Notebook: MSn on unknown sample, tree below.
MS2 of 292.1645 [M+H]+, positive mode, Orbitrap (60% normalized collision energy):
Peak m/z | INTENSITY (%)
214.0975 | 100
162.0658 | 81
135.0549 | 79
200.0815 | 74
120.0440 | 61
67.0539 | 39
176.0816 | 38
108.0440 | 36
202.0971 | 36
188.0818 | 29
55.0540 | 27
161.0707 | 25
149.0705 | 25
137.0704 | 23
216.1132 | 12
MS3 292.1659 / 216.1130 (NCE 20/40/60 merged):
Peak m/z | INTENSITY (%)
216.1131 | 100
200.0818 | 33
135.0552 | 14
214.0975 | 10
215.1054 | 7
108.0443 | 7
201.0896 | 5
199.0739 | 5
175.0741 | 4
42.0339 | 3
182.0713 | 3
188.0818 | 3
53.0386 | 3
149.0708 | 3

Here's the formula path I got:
C15H22N3O3+, minus C3H8O2 gives C12H14N3O+
FORMULA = C15H21N3O3
SMILES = Cc1noc2nc(C)cc(NCC3(OC)CCOCC3)c12
